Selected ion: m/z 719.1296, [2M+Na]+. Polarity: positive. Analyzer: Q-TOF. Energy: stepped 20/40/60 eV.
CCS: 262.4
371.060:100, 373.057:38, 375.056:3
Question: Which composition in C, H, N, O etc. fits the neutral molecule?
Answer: C17H17ClN2O2S
